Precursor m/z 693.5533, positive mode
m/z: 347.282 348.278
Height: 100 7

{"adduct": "[2M+H]+", "formula": "C20H34N4O", "fragments": "347.282 C20H35N4O+", "rdbe": "6", "instrument": "Bruker timsTOF Pro 2", "collision_energy": "20 eV", "ccs": "266.0"}
